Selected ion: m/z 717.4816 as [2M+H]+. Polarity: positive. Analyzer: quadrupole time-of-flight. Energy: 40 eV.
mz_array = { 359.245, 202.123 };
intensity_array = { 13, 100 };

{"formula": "C20H30N4O2", "precursor_ion": "C40H61N8O4+", "fragments": "359.245 C20H31N4O2+, 202.123 C13H16NO+", "rdbe": "8", "smiles": "CNC(=O)NC1CCN(C(=O)c2ccc(N3CCCCCC3)cc2)CC1"}
